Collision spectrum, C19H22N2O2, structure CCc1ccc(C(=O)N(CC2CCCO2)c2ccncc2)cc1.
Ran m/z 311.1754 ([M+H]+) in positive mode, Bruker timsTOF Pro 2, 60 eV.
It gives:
+++ [>30%] at m/z 105.0701 [C8H9+]; 79.0542 [C6H7+]; 77.0385 [C6H5+]; 103.0546 [C8H7+]; 133.0650 [C9H9O+].
++ [5-30%] at m/z 132.0812 [C9H10N+]; 67.0541 [C5H7+]; 85.0645 [C5H9O+]; 117.0576 [C8H7N+].
+ [<5%] at m/z 95.0604 [C5H7N2+]; 93.0576; 65.0386 [C5H5+].
Collision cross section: 179.4
